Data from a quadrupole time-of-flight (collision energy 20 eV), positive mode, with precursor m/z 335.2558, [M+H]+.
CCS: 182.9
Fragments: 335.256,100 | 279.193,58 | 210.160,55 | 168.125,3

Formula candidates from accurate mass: C17H30N6O (+1.2 ppm), C15H35N4O2P (-3.7 ppm), C22H32F2 (+3.9 ppm), C14H34N6OS (-8.8 ppm); 13 CHNOPSFCl formulas within 10 ppm
Candidate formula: C17H30N6O
Fragment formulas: 279.193 C13H23N6O+, 210.160 C11H20N3O+, 168.125 C7H14N5+
Which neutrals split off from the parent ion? C4H8 (butene) to 279.193
Top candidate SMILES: CC(C)(C)n1ncnc1CN1CCN(C2CCCCNC2=O)CC1
Name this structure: 3-{4-[(1-tert-butyl-1H-1,2,4-triazol-5-yl)methyl]piperazin-1-yl}azepan-2-one
